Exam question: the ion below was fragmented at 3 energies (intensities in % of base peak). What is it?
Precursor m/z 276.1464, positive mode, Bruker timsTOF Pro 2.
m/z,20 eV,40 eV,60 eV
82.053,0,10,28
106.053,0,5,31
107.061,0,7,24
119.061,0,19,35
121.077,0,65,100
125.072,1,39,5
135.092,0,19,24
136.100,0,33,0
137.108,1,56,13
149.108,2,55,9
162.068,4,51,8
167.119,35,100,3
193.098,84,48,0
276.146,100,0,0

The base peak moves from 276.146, C13H18N5O2+, at the lowest energy to 121.077, C7H9N2+, at the highest.
- Anyone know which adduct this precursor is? [M+H]+
- What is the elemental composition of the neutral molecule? C13H17N5O2
- Annotation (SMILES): CCn1ccnc1C1OCCC1C(=O)Nc1cn[nH]c1
